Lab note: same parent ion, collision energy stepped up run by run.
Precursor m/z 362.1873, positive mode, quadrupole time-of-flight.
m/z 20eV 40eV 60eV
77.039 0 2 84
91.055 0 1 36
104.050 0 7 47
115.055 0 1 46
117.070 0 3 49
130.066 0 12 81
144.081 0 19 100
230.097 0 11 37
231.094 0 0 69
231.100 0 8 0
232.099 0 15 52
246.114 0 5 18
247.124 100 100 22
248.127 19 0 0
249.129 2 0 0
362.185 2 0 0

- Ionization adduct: [M+H]+
- Assign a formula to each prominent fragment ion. 247.124 C17H15N2+; 232.099 C16H12N2+; 231.094 C16H11N2+; 230.097 C17H12N+; 91.055 C7H7+; 77.039 C6H5+
- Molecular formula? C22H23N3O2
- Compound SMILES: Cc1ccccc1-c1nn(-c2ccccc2)cc1CN1CCC(C(=O)O)C1
